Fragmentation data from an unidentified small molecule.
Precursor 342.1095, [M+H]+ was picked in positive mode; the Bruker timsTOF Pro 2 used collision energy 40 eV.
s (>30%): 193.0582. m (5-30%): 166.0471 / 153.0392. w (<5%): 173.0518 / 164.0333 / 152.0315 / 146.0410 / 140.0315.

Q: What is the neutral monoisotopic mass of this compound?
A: 341.1010
Q: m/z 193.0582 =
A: C10H7F2N2+
Q: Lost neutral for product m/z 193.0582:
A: C5H11NO2S
Q: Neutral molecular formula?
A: C15H17F2N3O2S
Q: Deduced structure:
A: C(c1ccn(-c2ccc(F)cc2F)n1)N1CCS(=O)(=O)C(C)C1
